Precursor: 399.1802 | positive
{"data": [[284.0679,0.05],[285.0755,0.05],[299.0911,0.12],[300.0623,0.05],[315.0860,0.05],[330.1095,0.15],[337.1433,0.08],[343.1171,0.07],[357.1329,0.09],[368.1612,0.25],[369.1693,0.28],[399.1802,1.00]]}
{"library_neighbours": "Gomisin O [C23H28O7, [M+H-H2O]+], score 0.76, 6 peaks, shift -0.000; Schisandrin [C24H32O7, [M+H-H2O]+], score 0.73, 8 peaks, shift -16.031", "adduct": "[M+H-H2O]+", "formula": "C23H28O7", "rdbe": "10", "class": "Phenylpropanoids and polyketides > Tannins > Hydrolyzable tannins", "np_class": "Shikimates and Phenylpropanoids; Lignans", "smiles": "COc1cc2c(c(OC)c1OC)-c1c(cc3c(c1OC)OCO3)CC(C)C(C)(O)C2", "name": "Besigomsin", "main_family": "Schisandraceae", "instrument": "Orbitrap ID-X", "collision_energy": "merged NCE 15/20/30/60"}
